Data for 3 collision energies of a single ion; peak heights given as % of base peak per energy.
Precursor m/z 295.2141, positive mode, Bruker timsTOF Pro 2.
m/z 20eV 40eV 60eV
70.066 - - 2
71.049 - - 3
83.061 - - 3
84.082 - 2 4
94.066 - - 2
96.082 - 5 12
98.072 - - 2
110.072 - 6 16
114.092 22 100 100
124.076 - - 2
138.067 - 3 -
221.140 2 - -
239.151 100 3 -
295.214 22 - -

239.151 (C11H19N4O2+) dominates at low energy and 114.092 (C6H12NO+) at high energy.
PRECURSOR_TYPE: [M+H]+
Fragment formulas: 239.151 C11H19N4O2+, 114.092 C6H12NO+, 110.072 C5H8N3+, 96.082 C6H10N+
Formula: C15H26N4O2
Top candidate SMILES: Cc1cc(NC(=O)CN2CCC(O)CC2)n(C(C)(C)C)n1
Common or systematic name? N-(1-tert-butyl-3-methyl-1H-pyrazol-5-yl)-2-(4-hydroxypiperidin-1-yl)acetamide
